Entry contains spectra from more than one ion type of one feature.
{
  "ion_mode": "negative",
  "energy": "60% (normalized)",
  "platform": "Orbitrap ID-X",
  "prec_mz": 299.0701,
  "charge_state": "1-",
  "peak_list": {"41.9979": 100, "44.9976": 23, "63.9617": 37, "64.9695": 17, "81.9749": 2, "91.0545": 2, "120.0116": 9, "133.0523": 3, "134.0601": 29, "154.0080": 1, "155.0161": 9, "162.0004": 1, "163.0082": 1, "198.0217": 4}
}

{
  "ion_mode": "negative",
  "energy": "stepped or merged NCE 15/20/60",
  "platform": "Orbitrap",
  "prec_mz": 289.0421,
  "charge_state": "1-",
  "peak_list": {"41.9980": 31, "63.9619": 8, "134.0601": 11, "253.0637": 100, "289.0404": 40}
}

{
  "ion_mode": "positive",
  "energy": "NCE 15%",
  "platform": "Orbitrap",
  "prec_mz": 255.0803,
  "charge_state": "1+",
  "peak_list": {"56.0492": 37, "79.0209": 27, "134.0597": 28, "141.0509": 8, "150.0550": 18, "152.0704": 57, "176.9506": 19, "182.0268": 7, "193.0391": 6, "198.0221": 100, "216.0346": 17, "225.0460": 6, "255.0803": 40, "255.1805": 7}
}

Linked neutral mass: 254.0719 from 299.0701 as [M+HCOO]-; 254.0727 from 289.0421 as [M+Cl]-; 254.0730 from 255.0803 as [M+H]+
FORMULA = C11H14N2O3S
FRAGMENTS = from the [M+HCOO]- precursor, 134.0601 C8H8NO-, 120.0116 C3H6NO2S-, 64.9695 HO2S-, 63.9617 O2S-, 41.9979 CNO-
SMILES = Cc1ccc(S(=O)(=O)NC2CC2)cc1C(N)=O
